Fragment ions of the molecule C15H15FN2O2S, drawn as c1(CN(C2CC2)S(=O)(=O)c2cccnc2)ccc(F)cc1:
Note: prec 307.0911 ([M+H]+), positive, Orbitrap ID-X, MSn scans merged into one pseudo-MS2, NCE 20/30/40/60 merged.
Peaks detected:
strong (>30%): 79.0416 109.0447 144.0114 164.0870 307.0911
medium (5-30%): 41.0386 52.0307 53.0386 57.0135 63.0229 80.0494 83.0291 96.0443 105.0572 106.0650 107.0728 146.0526 147.0604
weak (<5%): 120.0807 198.0457
